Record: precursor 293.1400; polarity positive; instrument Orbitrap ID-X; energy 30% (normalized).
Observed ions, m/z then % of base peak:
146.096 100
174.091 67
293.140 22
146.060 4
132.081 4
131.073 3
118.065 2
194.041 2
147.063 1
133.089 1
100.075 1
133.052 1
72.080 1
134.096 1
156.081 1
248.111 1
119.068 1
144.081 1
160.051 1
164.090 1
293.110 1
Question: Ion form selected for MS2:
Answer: [M+H]+
Question: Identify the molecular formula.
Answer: C17H16N4O
Question: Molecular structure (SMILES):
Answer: CC1Cc2ccccc2N1C(=O)Cn1nnc2ccccc21
